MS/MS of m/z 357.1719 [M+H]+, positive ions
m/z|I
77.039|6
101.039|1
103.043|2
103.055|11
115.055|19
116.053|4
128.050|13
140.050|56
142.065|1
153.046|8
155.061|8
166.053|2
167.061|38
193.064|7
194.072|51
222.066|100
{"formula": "C22H20N4O", "diagnostic_ions": "77.039 = phenyl", "rdbe": "15", "smiles": "CN(CCc1ccccc1)C(=O)c1cnn2c(-c3ccccc3)ccnc12", "instrument": "Bruker timsTOF Pro 2", "collision_energy": "60 eV", "ccs": "184.3"}
